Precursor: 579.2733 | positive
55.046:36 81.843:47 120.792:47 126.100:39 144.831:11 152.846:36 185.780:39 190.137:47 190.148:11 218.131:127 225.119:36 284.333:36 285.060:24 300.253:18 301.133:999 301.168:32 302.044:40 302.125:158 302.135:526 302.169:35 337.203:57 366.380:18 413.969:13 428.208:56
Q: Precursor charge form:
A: [2M+Na]+
Q: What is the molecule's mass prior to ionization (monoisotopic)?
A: 278.1419
Q: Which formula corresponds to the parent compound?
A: C18H18N2O
Q: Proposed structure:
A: Cc1cc(C)c(NC(=O)c2c[nH]c3ccccc23)c(C)c1
Q: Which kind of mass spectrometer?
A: Bruker timsTOF Pro 2
Q: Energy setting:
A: 60 eV
Q: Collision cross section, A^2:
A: 291.1
